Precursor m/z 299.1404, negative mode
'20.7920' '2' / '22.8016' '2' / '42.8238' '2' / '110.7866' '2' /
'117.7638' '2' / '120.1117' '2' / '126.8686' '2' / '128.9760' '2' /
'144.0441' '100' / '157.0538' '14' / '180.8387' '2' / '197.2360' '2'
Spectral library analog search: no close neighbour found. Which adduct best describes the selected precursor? [M-H]-. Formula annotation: C17H20N2O3. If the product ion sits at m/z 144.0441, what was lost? C8H13NO2. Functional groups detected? amide, alcohol, benzene ring, pyridine, piperidine. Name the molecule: 4-[3-(hydroxymethyl)-4-methylpiperidine-1-carbonyl]-1,2-dihydroisoquinolin-1-one. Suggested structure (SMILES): CC1CCN(C(=O)c2c[nH]c(=O)c3ccccc23)CC1CO. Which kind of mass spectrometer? Bruker timsTOF Pro 2. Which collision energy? 60 eV. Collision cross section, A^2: 182.3.
